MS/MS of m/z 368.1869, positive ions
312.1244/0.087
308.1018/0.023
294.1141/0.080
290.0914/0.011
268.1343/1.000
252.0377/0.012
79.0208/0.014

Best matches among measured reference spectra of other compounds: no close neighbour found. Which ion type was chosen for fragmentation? [M+H]+. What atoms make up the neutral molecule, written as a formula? C19H26FNO5. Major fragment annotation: 312.1244 C15H19FNO5+, 294.1141 C15H17FNO4+, 268.1343 C14H19FNO3+. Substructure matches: ester; alcohol; methoxy; carbamate; benzene ring; piperidine; aryl fluoride. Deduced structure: COC(=O)c1cc(C2CCN(C(=O)OC(C)(C)C)CC2CO)ccc1F. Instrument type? Orbitrap ID-X. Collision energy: 15% (normalized).
